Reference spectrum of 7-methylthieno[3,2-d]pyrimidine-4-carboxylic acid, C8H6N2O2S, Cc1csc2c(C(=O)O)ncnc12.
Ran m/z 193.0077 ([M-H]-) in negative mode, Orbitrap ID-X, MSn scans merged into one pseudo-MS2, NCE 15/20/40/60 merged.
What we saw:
DOMINANT [> 30 %]: m/z 149.0174 [C7H5N2S-]
INTERMEDIATE [5–30 %]: m/z 81.9753, 103.0300, 117.0456, 148.0097 [C7H4N2S-], 193.0068 [C8H5N2O2S-]
MINOR [≤ 5 %]: m/z 49.0081, 57.9754, 122.0066
